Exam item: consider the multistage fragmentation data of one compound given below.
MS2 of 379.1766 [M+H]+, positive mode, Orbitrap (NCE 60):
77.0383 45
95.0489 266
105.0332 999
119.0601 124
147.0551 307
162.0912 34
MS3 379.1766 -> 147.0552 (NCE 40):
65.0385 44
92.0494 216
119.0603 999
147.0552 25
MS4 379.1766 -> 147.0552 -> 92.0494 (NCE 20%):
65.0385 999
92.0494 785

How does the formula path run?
C21H23N4O3+ -(C13H16N2O2)-> C8H7N2O+ -(C2HNO)-> C6H6N+
Which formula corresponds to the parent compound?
C21H22N4O3
Assigned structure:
O=C(Cn1c(=O)[nH]c2ccccc21)N1CCCN(C(=O)c2ccccc2)CC1
